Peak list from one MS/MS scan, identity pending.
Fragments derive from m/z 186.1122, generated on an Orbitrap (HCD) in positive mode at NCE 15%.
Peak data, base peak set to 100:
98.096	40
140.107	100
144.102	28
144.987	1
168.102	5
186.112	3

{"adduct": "[M+H]+", "neutral_mass": "185.1052", "precursor_ion": "C9H16NO3+", "formula": "C9H15NO3", "groups": "carboxylic acid; amide", "smiles": "CC(=O)NC(C(=O)O)C1CCCC1"}
